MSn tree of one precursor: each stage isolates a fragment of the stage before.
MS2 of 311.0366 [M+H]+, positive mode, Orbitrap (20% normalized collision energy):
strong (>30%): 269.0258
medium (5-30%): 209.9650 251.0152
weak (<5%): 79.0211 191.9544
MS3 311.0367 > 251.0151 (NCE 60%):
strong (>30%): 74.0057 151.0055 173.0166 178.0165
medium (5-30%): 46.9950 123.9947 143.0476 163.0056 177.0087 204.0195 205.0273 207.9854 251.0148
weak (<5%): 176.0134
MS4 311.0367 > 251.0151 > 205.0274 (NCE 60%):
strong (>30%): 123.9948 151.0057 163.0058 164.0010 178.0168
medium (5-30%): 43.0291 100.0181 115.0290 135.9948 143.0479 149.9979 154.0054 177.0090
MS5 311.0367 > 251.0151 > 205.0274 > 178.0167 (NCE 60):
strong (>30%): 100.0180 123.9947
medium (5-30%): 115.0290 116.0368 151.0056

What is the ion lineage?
C12H12ClN4O2S+ -(C2H4O2)-> C10H8ClN4S+ -(CH2S)-> C9H6ClN4+ -(CHN)-> C8H5ClN3+
Question: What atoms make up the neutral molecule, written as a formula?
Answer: C12H11ClN4O2S
Question: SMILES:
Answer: CSc1nc(=O)c(-c2cc(Cl)ccc2NC(C)=O)n[nH]1
